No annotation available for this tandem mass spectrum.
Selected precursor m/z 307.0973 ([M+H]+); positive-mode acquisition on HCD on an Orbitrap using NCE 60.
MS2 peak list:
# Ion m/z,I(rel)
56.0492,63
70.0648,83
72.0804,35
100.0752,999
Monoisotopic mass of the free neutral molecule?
306.0899
Precursor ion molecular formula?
C12H15N6O2S+
Suggest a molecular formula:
C12H14N6O2S
Substructure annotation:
tertiary amine, morpholine
Identify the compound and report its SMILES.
Cc1cc(-c2nn3c(CN4CCOCC4)nnc3s2)no1
